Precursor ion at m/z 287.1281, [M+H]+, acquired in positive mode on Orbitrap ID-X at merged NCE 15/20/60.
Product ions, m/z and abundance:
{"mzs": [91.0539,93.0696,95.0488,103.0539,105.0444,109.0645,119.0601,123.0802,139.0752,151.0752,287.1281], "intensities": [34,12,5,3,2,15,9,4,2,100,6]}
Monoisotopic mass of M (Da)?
286.1205
Candidate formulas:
C8H20FN4O4P (+0.7 ppm), C17H18O4 (+1.1 ppm), C8H12F2N10 (-2.2 ppm), C10H15F5N4 (-3.0 ppm), C18H14N4 (-3.6 ppm); 16 CHNOPSFCl formulas within 5 ppm
Determine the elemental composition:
C17H18O4
Major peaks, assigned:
151.0752 C9H11O2+, 123.0802 C8H11O+, 109.0645 C7H9O+, 95.0488 C6H7O+, 93.0696 C7H9+, 91.0539 C7H7+
Double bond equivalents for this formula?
9
Any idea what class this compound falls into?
Linear 1,3-diarylpropanoids
In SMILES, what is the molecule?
COc1cccc(OC)c1CCC(=O)c1ccc(O)cc1
Name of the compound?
Cochinchinenin A
